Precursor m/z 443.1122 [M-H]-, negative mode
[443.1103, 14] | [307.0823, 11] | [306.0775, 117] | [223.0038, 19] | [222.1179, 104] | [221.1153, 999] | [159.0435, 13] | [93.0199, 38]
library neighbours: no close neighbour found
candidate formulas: C17H19F3N6O3S (+0.7 ppm), C20H21FN6OS2 (-1.7 ppm), C18H24N2O9S (-1.7 ppm), C19H28ClF3O2S2 (+5.3 ppm); 309 CHNOPSFCl formulas within 10 ppm
formula: C17H19F3N6O3S
smiles: c1c(CS(=O)(=O)NC(CC(C)C)c2nc(-c3nnc[nH]3)no2)cccc1C(F)(F)F
instrument: Bruker timsTOF Pro 2
collision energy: 20 eV
ccs: 211.8
